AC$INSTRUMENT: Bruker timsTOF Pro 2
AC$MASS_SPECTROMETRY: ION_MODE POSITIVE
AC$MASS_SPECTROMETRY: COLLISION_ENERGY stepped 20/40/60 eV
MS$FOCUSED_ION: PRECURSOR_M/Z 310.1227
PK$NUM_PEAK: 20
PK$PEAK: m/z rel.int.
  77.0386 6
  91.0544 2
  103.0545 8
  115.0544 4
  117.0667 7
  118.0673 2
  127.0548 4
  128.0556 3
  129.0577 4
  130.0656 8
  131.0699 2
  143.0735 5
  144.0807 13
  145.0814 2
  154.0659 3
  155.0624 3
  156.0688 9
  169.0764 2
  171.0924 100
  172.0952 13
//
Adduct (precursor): [M+H]+. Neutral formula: C14H19N3O3S. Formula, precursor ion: C14H20N3O3S+. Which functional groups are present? methoxy, sulfonamide, benzene ring, pyrazole. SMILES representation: COCCS(=O)(=O)NC(C)c1cccc(-n2cccn2)c1.
